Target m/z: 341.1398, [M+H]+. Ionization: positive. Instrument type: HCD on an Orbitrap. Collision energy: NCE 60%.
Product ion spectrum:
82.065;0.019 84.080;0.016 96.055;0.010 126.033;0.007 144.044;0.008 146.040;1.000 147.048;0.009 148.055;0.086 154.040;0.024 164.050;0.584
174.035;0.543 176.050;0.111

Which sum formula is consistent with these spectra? C18H17FN4O2. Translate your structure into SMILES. Cc1nc(C2CCCCN2C(=O)c2cnc3ccc(F)cc3c2)no1.
